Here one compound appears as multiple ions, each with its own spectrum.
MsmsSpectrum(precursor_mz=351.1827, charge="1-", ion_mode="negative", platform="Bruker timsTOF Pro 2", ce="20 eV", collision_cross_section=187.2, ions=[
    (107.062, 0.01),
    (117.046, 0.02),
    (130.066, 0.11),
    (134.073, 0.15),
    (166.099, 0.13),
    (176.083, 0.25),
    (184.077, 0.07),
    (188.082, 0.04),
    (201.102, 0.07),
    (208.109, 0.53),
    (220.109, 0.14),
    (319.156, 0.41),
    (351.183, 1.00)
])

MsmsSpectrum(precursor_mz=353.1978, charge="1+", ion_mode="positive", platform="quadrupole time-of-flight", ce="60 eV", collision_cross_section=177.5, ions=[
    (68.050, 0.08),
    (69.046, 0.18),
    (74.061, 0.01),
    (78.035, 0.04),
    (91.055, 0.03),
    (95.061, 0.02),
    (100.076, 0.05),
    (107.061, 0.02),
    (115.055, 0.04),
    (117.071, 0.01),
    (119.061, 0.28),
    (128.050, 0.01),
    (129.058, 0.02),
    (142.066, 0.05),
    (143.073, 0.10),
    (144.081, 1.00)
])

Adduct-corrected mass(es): 352.1900 from 351.1827 as [M-H]-; 352.1905 from 353.1978 as [M+H]+.
Formula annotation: C20H24N4O2
Top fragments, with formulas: from the [M-H]- precursor, 319.156 C19H19N4O-; 220.109 C11H14N3O2-; 208.109 C10H14N3O2-; 176.083 C9H10N3O-; 134.073 C7H8N3-
Structure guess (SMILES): COC1CC(c2ncc[nH]2)N(C(=O)CCc2c[nH]c3c(C)cccc23)C1
